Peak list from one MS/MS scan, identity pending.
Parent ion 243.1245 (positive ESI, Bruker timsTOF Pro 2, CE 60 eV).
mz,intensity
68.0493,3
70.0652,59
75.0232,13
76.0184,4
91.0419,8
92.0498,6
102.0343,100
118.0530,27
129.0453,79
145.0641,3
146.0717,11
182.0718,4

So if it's [M+H]+, the molecule itself is 243.1245 - 1.0073 = 242.1172 Da.
Within 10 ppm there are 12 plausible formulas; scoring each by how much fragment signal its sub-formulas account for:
C13H14N4O +1.9 ppm, 99%
C10H15FN4O2 -2.8 ppm, 37%
C11H19N2O2P -4.9 ppm, 37%
Of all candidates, C13H14N4O explains the product ions best (+1.9 ppm, RDBE 9).
Subformula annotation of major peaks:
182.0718 C11H8N3+, loss of C2H7NO
146.0717 C8H8N3+, loss of C5H7NO
129.0453 C8H5N2+, loss of C5H10N2O
70.0652 C4H8N+, loss of C9H7N3O
68.0493 C4H6N+, loss of C9H9N3O
The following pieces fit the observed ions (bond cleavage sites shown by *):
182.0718 *CCC(*)Nc1cnc2ccccc2n1
146.0717 *Nc1cnc2ccccc2n1
129.0453 *c1cnc2ccccc2n1
Pretty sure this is 3-[(quinoxalin-2-yl)amino]piperidin-2-one, C13H14N4O, SMILES n1cc(NC2CCCNC2=O)nc2ccccc12.
